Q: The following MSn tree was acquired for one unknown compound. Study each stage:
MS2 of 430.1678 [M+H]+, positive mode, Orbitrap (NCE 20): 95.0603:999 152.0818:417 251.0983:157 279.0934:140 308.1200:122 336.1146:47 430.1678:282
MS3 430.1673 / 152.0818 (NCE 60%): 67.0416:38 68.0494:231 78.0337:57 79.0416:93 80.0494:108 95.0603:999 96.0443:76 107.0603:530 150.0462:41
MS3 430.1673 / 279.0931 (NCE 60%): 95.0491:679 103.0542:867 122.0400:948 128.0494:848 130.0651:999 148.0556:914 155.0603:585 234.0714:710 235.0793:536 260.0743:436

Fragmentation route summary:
C24H21FN5O2+, minus C17H11FN2O gives C7H10N3O+
C24H21FN5O2+, minus C7H9N3O gives C17H12FN2O+
{"formula": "C24H20FN5O2", "name": "2-[3-(4-fluorophenyl)-1-phenyl-1H-pyrazol-4-yl]-N-{[(pyridin-3-yl)carbamoyl]methyl}acetamide", "smiles": "O=C(Cc1cn(-c2ccccc2)nc1-c1ccc(F)cc1)NCC(=O)Nc1cccnc1"}
